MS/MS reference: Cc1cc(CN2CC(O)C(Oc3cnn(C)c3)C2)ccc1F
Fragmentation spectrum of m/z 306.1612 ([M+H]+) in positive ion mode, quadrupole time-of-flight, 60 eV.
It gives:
123.061 100 C8H8F+
121.046 3 C8H6F+
103.055 24
102.047 3
101.039 3
97.046 8 C6H6F+
95.030 2 C6H4F+
77.039 23
CCS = 176.0
